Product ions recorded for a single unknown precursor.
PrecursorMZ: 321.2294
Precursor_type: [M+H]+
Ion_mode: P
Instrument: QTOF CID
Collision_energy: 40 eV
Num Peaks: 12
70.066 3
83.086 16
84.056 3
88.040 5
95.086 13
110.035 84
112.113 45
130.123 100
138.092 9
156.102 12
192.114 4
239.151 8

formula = C17H28N4O2
groups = alcohol, urea, pyrazole
smiles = O=C(Nc1ccn(C2CCCCC2)n1)N1CCCC(CO)CC1
name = N-(1-cyclohexyl-1H-pyrazol-3-yl)-4-(hydroxymethyl)azepane-1-carboxamide
